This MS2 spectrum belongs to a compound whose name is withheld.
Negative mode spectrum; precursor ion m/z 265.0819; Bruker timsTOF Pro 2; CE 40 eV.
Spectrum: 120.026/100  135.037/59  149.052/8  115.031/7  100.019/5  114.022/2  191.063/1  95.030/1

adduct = [M-H]-
precursor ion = C13H14FN2OS-
fragments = 149.052 C8H6FN2-, 135.037 C7H4FN2-, 120.026 C7H3FN-, 100.019 C7H2N-
formula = C13H15FN2OS
smiles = N#Cc1c(F)cccc1NCC1(O)CCSCC1
